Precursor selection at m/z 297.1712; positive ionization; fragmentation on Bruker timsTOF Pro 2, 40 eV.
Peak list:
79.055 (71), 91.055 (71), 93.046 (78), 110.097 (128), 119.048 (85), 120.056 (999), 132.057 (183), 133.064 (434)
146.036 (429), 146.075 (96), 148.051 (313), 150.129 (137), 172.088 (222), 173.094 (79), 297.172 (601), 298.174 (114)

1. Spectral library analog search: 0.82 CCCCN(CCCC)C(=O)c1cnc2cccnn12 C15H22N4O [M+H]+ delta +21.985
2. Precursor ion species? [M+H]+
3. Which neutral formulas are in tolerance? C17H20N4O (+0.7 ppm), C14H21FN4O2 (-3.1 ppm), C11H22F2N4O3 (-7.0 ppm); 20 CHNOPSFCl formulas within 10 ppm
4. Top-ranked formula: C17H20N4O
5. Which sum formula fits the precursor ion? C17H21N4O+
6. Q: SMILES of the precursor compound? O=C(c1cnc2cccnn12)N1CC(C2CC2)CC1C1CC1
